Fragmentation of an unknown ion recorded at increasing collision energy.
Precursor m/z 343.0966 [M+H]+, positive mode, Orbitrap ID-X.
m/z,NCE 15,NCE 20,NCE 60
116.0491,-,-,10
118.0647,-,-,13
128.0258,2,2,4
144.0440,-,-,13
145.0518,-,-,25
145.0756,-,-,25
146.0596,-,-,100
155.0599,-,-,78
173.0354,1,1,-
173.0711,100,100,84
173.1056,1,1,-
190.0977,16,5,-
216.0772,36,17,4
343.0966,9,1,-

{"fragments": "216.0772 C11H10N3O2+; 190.0977 C10H12N3O+; 173.0711 C10H9N2O+; 155.0599 C10H7N2+; 145.0756 C9H9N2+; 144.0440 C9H6NO+", "formula": "C17H15ClN4O2", "smiles": "Cn1nc(CNC(=O)Nc2ccccc2Cl)c2ccccc2c1=O"}
